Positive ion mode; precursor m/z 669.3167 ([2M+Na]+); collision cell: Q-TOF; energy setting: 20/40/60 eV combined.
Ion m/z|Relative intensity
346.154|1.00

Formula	C19H21N3O2
